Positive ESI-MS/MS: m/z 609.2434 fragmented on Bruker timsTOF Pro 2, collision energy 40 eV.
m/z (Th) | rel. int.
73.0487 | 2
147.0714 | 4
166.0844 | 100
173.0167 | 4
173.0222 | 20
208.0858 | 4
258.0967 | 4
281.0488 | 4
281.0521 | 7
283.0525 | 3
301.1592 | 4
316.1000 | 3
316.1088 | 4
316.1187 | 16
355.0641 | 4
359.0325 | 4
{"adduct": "[2M+Na]+", "formula": "C15H19NO5", "fragments": "173.0222 C10H5O3+, 166.0844 C7H13NNaO2+", "name": "1-(2-hydroxy-4-methoxybenzoyl)-6-methylpiperidine-3-carboxylic acid", "smiles": "COc1ccc(C(=O)N2CC(C(=O)O)CCC2C)c(O)c1"}
